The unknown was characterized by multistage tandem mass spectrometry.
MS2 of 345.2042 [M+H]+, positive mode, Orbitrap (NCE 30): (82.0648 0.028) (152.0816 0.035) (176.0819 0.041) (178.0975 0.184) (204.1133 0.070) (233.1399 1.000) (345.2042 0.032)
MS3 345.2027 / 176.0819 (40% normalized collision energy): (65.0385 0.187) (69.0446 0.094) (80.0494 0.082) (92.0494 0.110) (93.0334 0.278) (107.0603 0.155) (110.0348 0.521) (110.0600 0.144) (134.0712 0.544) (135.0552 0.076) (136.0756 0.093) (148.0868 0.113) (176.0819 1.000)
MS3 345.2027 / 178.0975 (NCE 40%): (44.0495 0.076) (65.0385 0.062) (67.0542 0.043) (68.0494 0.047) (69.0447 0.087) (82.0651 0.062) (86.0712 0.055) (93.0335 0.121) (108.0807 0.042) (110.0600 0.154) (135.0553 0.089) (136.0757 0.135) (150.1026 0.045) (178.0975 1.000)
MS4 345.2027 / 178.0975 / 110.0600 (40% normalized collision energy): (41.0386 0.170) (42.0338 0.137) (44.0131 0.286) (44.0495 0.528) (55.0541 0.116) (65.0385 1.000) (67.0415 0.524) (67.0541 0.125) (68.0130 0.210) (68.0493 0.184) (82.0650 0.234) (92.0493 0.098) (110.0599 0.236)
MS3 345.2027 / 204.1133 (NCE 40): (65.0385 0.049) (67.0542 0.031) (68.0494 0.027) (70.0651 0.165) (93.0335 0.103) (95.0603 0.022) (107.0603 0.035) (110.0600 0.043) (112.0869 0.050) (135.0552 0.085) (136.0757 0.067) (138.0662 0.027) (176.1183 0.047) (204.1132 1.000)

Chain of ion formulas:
C17H25N6O2+, minus C8H15N3O gives C9H10N3O+
C17H25N6O2+, minus C8H13N3O gives C9H12N3O+, minus C3H4N2 gives C6H8NO+
C17H25N6O2+, minus C6H11N3O gives C11H14N3O+
- What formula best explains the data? C17H24N6O2
- Give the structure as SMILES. C1CC1c1cc(=O)[nH]c(N2CCN(Cc3nc(C(C)C)no3)CC2)n1
